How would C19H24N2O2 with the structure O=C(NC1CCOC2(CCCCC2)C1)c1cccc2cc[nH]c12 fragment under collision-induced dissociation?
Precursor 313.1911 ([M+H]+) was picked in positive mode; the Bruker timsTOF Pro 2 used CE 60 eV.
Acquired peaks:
HIGH: 116.050 [C8H6N+]; 144.045 [C9H6NO+] | MID: 77.039 [C6H5+]; 79.055 [C6H7+]; 89.039 | LOW: 67.054 [C5H7+]; 81.071 [C6H9+]; 91.054 [C7H7+]; 93.070 [C7H9+]
CCS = 175.0
